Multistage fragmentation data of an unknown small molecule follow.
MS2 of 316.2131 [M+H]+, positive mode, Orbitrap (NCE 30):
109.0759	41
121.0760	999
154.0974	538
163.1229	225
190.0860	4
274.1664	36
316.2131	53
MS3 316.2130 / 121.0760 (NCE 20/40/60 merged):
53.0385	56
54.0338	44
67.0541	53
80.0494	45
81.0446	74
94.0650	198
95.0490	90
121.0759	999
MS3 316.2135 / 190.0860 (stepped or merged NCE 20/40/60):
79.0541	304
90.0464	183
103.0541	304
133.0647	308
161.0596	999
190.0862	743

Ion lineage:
C17H26N5O+, minus C10H17N3O gives C7H9N2+
1. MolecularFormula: C17H25N5O
2. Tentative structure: Cc1n[nH]c(C)c1CC(=O)NC1CCCc2cnn(C(C)C)c21
3. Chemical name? 2-(3,5-dimethyl-1H-pyrazol-4-yl)-N-[1-(propan-2-yl)-4,5,6,7-tetrahydro-1H-indazol-7-yl]acetamide
